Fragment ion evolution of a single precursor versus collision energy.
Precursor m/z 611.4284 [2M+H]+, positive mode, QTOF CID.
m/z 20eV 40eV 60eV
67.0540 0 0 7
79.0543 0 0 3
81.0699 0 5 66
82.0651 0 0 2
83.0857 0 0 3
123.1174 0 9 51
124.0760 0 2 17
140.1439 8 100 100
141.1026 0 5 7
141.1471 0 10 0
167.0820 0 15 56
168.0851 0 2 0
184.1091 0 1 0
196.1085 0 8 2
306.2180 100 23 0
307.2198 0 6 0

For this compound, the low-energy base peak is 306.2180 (C17H28N3O2+) and the high-energy base peak is 140.1439 (C9H18N+).
Q: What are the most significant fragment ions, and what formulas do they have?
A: 306.2180 C17H28N3O2+, 167.0820 C8H11N2O2+, 140.1439 C9H18N+, 124.0760 C7H10NO+, 123.1174 C9H15+, 81.0699 C6H9+
Q: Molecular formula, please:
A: C17H27N3O2
Q: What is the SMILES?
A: Cc1noc(C)c1CCNC(=O)NC1CC1C1CCCCC1
Q: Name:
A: 3-[(1R,2S)-2-cyclohexylcyclopropyl]-1-[2-(3,5-dimethyl-1,2-oxazol-4-yl)ethyl]urea
